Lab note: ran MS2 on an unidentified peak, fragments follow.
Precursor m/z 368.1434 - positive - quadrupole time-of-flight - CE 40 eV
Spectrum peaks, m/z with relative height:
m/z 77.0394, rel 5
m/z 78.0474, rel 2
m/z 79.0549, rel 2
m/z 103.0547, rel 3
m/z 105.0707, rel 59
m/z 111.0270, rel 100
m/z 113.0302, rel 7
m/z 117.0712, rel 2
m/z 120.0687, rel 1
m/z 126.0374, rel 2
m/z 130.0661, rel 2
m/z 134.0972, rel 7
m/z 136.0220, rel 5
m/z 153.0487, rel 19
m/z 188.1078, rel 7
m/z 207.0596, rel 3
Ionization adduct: [M+H]+
Molecule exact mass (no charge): 367.1354
m/z 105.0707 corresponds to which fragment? C8H9+
Fragment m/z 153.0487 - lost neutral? C13H13NO2
Assigned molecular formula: C20H21N3O2S
SMILES: Cc1ccc(Cc2noc(C3CC(=O)N(CCc4ccccc4)C3)n2)s1
